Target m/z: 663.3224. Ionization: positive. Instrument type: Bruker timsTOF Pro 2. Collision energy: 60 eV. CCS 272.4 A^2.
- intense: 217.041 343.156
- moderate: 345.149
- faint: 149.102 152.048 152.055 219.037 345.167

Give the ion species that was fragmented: [2M+Na]+. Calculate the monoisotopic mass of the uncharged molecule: 320.1671. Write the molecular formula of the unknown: C16H24N4OS. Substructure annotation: tertiary amine, urea, piperazine, thiazole. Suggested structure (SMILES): Cc1cnc(C(NC(=O)N2CCN(C3CC3)CC2)C2CC2)s1.
